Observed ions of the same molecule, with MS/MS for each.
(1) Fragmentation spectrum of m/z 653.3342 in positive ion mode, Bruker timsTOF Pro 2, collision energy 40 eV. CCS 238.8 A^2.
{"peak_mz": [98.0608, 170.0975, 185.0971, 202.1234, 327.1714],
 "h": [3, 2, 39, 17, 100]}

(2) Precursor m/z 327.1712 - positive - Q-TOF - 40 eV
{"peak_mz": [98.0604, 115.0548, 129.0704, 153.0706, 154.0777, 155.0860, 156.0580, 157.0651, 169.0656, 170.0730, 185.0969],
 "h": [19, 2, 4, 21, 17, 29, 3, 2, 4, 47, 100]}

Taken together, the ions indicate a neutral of 326.1635 from 653.3342 as [2M+H]+, 326.1639 from 327.1712 as [M+H]+.
formula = C19H22N2O3
fragments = from the [2M+H]+ precursor, 327.1714 C19H23N2O3+; 202.1234 C13H16NO+; 185.0971 C13H13O+
smiles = c1ccc2c(CCNC(=O)C3CCCC(=O)N3)c(OC)ccc2c1
